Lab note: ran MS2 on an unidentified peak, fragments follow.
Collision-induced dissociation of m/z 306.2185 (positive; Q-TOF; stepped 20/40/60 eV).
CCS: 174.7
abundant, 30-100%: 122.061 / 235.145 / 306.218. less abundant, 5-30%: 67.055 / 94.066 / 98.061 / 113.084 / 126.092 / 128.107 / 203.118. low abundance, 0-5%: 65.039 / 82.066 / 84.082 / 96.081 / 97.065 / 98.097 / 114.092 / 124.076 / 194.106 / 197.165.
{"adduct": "[M+H]+", "formula": "C17H27N3O2", "groups": "methoxy; tertiary amine; pyrrolidine", "smiles": "COC1CC(CN2CCCC2)N(Cc2ncc(C3CC3)o2)C1"}
